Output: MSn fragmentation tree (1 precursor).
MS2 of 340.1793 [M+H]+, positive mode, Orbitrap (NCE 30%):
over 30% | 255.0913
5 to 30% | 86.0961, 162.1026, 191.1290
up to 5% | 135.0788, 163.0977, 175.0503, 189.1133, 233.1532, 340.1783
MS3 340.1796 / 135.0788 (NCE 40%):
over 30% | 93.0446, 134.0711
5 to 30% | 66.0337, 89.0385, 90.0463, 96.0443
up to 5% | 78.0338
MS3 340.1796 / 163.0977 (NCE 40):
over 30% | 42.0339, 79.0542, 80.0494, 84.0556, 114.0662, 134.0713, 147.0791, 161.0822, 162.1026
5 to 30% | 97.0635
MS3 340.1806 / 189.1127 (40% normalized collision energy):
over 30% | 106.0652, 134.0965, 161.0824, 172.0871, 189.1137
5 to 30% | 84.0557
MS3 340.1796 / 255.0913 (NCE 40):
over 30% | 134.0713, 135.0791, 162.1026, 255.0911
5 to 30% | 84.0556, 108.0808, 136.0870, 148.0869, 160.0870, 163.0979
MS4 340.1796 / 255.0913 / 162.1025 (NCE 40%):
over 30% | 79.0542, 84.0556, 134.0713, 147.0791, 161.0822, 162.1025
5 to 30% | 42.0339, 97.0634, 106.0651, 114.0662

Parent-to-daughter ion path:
C15H26N5O2S+, minus C8H17N2O2S gives C7H9N3+
C15H26N5O2S+, minus C7H15NO2S gives C8H11N4+
C15H26N5O2S+, minus C5H13NO2S gives C10H13N4+
C15H26N5O2S+, minus C5H11N gives C10H15N4O2S+, minus CH3NO2S gives C9H12N3+
Formula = C15H25N5O2S
Smiles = C1CCCCN1S(=O)(=O)N1CC(c2n[nH]c(C)n2)C(C2CC2)C1
